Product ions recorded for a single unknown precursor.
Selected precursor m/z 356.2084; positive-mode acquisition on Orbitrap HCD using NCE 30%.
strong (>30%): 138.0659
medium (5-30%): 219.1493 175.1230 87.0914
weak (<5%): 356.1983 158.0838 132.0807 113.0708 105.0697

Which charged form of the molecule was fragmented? [M+H]+. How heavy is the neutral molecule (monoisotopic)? 355.2008. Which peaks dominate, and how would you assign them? 175.1230 C11H15N2+; 138.0659 C6H8N3O+; 87.0914 C4H11N2+. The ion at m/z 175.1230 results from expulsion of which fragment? C8H11N3O2. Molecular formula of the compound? C19H25N5O2. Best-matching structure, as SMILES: N1(C(=O)Cc2ccc(C)cc2)CCN(C(=O)Nc2cc(C)nn2C)CC1.
